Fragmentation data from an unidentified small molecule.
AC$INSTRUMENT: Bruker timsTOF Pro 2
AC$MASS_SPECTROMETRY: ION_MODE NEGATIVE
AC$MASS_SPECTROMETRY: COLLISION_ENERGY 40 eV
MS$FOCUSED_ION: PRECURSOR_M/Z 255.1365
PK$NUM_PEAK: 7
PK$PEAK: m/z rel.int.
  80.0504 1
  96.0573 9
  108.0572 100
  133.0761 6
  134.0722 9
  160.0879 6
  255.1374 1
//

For [M-H]- the neutral molecule weighs 255.1365 + 1.0073 = 256.1438.
Only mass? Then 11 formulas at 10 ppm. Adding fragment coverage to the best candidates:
C13H16N6 +0.5 ppm, 100%
C10H17FN6O -3.9 ppm, 100%
C12H20N2O4 +5.7 ppm, 100%
C12H21ClN4 -6.6 ppm, 95%
C17H20O2 -10.0 ppm, 95%
Fragment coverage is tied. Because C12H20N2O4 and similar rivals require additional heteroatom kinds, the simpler C13H16N6 is chosen (+0.5 ppm; RDBE 9).
Top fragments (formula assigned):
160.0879 C9H10N3-, loss of C4H5N3
134.0722 C7H8N3-, loss of C6H7N3
133.0761 C8H9N2-, loss of C5H6N4
108.0572 C5H6N3-, loss of C8H9N3
96.0573 C4H6N3-, loss of C9H9N3
Fragments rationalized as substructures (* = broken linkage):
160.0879 *CN(C*)c1cc(C2CC2)ncn1
96.0573 *C(*)c1n[nH]c(C)n1
In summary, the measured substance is Cc1nc(C2CN(c3cc(C4CC4)ncn3)C2)n[nH]1, of composition C13H16N6.
